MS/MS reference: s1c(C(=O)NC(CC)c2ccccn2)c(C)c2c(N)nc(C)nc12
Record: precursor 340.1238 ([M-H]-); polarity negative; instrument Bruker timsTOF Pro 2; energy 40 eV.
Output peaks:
s above 30% of base peak: [178.0446 [C8H8N3S-]]
m 5-30%: [110.0070; 176.0293 [C8H6N3S-]; 137.0176]
w below 5%: [136.0096]
